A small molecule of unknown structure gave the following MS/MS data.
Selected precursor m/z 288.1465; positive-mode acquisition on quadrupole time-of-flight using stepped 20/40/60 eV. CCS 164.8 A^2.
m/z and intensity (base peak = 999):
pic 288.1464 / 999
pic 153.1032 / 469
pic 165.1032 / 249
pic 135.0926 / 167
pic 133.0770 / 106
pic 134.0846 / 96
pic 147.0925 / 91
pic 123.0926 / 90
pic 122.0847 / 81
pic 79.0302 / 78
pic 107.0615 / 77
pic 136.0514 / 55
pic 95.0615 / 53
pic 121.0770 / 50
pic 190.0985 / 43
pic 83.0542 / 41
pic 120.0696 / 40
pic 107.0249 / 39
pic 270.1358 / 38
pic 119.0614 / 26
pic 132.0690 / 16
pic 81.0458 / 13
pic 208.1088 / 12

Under [M+H]+, neutral M equals 288.1465 - 1.0073 = 287.1392 Da.
Filtering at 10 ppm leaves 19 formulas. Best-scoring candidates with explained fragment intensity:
C11H18FN5O3 -0.5 ppm, 94%
C12H22N3O3P -2.3 ppm, 94%
C14H17N5O2 +3.5 ppm, 98%
Fragments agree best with C14H17N5O2, which has 9 rings plus double bonds and a +3.5 ppm error.
Given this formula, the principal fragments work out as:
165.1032 C9H13N2O+, loss of C5H5N3O
153.1032 C8H13N2O+, loss of C6H5N3O
147.0925 C9H11N2+, loss of C5H7N3O2
135.0926 C8H11N2+, loss of C6H7N3O2
134.0846 C8H10N2+, loss of C6H8N3O2
133.0770 C8H9N2+, loss of C6H9N3O2
123.0926 C7H11N2+, loss of C7H7N3O2
Fragmentation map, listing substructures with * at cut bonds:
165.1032 *CC1CCOC1c1nccn1C
153.1032 *C1CCOC1c1nccn1C
Correct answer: Cn1ccnc1C1OCCC1CNC(=O)c1ccncn1 with formula C14H17N5O2
